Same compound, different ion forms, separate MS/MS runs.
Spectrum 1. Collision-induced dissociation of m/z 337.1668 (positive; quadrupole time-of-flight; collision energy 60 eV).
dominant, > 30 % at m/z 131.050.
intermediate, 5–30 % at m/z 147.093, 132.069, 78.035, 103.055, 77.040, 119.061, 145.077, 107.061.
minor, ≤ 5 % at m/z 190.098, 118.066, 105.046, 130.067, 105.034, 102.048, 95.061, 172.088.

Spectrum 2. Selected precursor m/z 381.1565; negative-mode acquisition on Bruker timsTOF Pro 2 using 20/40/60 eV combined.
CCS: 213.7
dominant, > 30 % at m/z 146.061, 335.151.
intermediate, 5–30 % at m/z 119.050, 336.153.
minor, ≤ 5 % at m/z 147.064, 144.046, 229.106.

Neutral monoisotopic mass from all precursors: 336.1595 from 337.1668 as [M+H]+, 336.1583 from 381.1565 as [M+HCOO]-.
Formula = C19H20N4O2
Fragments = from the [M+H]+ precursor, 147.093 C9H11N2+, 132.069 C8H8N2+, 131.050 C9H7O+, 103.055 C8H7+, 78.035 C5H4N+
Smiles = O=C(NCc1cc2ccccc2o1)NC1CCN(c2ccccn2)C1
